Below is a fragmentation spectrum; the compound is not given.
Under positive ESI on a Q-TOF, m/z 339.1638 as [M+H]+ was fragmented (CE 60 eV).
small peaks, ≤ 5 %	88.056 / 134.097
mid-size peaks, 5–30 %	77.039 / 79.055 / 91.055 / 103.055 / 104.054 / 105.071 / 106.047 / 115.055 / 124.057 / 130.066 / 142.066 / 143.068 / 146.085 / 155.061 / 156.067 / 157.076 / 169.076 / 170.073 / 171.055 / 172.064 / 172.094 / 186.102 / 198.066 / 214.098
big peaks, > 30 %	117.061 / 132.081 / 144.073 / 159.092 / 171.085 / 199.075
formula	C16H20F2N4O2
smiles	Cc1ccc(-n2cc(NC(=O)N(CCO)CC(F)F)cn2)c(C)c1
